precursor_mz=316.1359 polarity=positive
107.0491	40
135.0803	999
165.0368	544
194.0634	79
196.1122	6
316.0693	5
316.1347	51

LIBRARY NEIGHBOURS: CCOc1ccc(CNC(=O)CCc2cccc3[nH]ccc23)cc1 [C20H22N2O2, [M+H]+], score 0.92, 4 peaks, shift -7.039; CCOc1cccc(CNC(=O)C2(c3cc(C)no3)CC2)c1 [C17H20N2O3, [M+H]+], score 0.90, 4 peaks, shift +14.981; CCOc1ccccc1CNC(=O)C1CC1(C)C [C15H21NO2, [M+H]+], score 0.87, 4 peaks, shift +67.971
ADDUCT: [M+H]+
FORMULA: C18H21NO2S
DIAGNOSTIC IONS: 107.0491 = hydroxybenzyl
SMILES: CCOc1ccc(CNC(=O)c2cc3c(s2)CCCC3)cc1
INSTRUMENT: Orbitrap ID-X
COLLISION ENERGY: 15% (normalized)
